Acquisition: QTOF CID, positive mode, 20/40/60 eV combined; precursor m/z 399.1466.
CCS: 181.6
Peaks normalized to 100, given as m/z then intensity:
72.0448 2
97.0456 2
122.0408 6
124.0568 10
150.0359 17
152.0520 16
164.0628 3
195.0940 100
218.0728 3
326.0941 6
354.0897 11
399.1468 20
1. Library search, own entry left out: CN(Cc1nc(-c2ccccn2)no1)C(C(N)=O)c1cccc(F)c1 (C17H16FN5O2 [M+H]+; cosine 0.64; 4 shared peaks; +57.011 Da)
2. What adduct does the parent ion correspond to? [M+H]+
3. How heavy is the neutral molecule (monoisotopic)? 398.1390
4. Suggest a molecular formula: C20H19FN4O4
5. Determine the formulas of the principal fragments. 354.0897 C18H13FN3O4+, 195.0940 C10H12FN2O+, 152.0520 C8H7FNO+, 150.0359 C8H5FNO+, 124.0568 C7H7FN+
6. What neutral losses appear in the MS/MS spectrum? C2H7N (dimethylamine or ethylamine) to 354.0897
7. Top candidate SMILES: CN(C)C(=O)c1cc(NCc2noc(C3COc4ccccc4O3)n2)ccc1F
